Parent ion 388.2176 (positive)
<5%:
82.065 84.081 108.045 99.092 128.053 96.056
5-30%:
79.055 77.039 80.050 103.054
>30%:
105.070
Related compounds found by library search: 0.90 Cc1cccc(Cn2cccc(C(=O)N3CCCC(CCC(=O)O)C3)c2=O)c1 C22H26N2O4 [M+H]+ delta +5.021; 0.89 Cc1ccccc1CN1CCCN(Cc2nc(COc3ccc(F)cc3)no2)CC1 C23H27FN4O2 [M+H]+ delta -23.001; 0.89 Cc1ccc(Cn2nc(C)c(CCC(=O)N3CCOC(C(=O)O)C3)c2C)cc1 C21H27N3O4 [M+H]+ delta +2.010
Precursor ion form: [M+H]+
Candidate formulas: C14H28F3N5O4 (+2.5 ppm), C20H29N5OS (+2.7 ppm), C16H35ClFN3O2S (-5.0 ppm), C22H30ClN3O (+6.7 ppm); 54 CHNOPSFCl formulas within 10 ppm
Elemental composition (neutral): C20H29N5OS
Which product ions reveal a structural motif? 77.039 = phenyl
IHD? 9
What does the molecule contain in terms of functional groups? tertiary amine; thioether; benzene ring; pyrrolidine; pyrazole
Structure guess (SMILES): CSC1CN(CC(=O)N=c2cc[nH]n2Cc2cccc(C)c2)CC1N(C)C
MS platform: Bruker timsTOF Pro 2
CE: 60 eV
CCS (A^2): 191.7
